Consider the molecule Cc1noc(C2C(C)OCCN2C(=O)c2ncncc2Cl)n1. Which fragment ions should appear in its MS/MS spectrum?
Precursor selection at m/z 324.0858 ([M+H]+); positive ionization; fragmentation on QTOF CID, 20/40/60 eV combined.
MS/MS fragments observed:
TALL (above 30% of base peak): [240.0543]
MEDIUM (5-30%): [84.0456 85.9804 99.0689 112.9909 129.0222 140.9861 212.0591 324.0872]
SHORT (below 5%): [126.0558 141.0222 306.0757]
